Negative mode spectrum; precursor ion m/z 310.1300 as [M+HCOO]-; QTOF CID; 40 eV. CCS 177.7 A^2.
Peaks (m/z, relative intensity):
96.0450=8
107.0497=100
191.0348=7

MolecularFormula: C14H19NO4
Q: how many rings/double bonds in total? 6
Any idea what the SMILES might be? Cc1cccc(OCCC(=O)N2CC(O)(CO)C2)c1
